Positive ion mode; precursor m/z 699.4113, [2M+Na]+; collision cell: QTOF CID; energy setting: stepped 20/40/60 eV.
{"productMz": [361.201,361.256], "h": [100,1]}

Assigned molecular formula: C20H26N4O
Assigned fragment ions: 361.201 C20H26N4NaO+
